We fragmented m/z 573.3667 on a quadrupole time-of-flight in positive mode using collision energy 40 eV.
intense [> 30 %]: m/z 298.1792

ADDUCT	[2M+Na]+
NEUTRAL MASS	275.1885
FORMULA	C17H25NO2
